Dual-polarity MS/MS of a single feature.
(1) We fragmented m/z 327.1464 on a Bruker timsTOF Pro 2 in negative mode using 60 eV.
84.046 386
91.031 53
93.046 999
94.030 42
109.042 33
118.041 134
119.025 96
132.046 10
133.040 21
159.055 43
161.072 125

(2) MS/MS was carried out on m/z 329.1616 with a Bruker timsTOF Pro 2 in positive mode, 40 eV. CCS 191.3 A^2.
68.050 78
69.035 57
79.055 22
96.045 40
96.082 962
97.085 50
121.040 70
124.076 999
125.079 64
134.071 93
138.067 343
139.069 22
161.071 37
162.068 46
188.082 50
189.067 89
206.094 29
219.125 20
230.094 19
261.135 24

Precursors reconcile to 328.1537 from 327.1464 as [M-H]-; 328.1543 from 329.1616 as [M+H]+.
- Which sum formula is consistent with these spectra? C17H20N4O3
- Peak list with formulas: from the [M+H]+ precursor, 189.067 C10H9N2O2+; 138.067 C6H8N3O+; 134.071 C7H8N3+; 124.076 C7H10NO+; 96.082 C6H10N+
- SMILES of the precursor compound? O=C(NC1CC(=O)N(C2CC2)C1)c1ccnc(NC(=O)C2CC2)c1
